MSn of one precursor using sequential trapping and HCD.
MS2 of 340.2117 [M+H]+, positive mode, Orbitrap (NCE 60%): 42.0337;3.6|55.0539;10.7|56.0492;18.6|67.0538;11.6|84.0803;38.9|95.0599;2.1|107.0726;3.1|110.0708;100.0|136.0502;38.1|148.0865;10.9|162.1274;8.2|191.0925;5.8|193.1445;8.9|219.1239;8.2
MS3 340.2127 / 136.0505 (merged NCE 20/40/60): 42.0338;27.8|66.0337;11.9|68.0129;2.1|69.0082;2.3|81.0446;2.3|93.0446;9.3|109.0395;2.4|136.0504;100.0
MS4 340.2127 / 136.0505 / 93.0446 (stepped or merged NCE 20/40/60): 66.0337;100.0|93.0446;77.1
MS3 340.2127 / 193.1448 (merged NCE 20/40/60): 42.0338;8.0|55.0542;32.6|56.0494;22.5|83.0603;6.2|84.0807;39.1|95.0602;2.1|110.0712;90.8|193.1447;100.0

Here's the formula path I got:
C19H26N5O+, minus C9H9NO gives C10H17N4+
Molecular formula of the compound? C19H25N5O. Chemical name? N-(3,4-Dimethylphenyl)-4-[(6-methylpyrimidin-4-yl)amino]piperidine-1-carboxamide. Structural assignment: C1(Nc2cc(C)ncn2)CCN(C(=O)Nc2ccc(C)c(C)c2)CC1.
